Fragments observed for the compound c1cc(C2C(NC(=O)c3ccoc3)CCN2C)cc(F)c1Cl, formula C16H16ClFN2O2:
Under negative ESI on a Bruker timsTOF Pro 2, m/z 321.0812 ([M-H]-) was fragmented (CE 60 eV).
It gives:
67.0195 5.3
108.9856 100.0
128.9904 30.9
136.0434 7.1
